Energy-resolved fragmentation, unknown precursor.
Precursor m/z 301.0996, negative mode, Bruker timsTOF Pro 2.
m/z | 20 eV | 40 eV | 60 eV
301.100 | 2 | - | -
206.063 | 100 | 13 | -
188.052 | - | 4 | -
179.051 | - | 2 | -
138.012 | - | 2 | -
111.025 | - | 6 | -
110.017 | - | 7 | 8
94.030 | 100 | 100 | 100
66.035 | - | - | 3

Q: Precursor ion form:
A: [M-H]-
Q: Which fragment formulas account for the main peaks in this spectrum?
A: 206.063 C11H9FNO2-, 94.030 C5H4NO-
Q: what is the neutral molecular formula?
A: C16H15FN2O3
Q: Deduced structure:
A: O=C(c1ccc(F)cc1O)N1CCC(Oc2cccnc2)C1
Q: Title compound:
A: 5-fluoro-2-[3-(pyridin-3-yloxy)pyrrolidine-1-carbonyl]phenol
